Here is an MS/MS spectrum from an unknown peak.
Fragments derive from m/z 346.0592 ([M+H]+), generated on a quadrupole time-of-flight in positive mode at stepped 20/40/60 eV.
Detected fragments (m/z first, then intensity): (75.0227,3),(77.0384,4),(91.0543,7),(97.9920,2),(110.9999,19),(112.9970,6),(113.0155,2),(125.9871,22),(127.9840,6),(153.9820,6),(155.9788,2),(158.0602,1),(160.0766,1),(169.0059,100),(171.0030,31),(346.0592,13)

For [M+H]+ the neutral molecule weighs 346.0592 - 1.0073 = 345.0519.
104 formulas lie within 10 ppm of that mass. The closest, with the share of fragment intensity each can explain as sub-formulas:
C9H11F4N5O3S +0.1 ppm, 100%
C13H15NO8S +0.2 ppm, 100%
C11H9F2N5O6 -0.5 ppm, 100%
C16H12ClN3O4 +0.8 ppm, 100%
C15H12N3O5P +1.4 ppm, 100%
Coverage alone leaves C16H12ClN3O4 and C13H15NO8S tied. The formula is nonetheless C16H12ClN3O4 (+0.8 ppm, RDBE 12).
Assigned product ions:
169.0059 C8H6ClO2+, loss of C8H7N3O2
110.9999 C6H4Cl+, loss of C10H9N3O4
91.0543 C7H7+, loss of C9H6ClN3O4
77.0384 C6H5+, loss of C10H8ClN3O4; phenyl
Substructures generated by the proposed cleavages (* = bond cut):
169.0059 *C(=O)c1cc(Cl)ccc1OC
110.9999 *c1ccc(Cl)cc1*
77.0384 *c1cccc(*)c1
Spectrum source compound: COc1ccc(Cl)cc1C(=O)Nc1cccc(-c2noc(=O)[nH]2)c1, C16H12ClN3O4.
